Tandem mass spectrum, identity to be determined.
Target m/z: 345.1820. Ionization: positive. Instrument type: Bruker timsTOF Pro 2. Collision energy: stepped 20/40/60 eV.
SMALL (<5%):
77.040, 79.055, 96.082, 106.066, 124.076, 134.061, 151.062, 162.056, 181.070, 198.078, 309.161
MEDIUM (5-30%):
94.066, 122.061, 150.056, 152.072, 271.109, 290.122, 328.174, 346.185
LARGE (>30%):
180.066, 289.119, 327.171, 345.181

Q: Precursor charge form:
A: [M+H]+
Q: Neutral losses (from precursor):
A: H2O (water) to 327.171; C4H8 (butene) to 289.119
Q: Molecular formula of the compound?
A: C19H24N2O4
Q: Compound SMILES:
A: CC(C)(C)c1cccc(NC(=O)c2coc(C3CCOCC3)n2)c1O
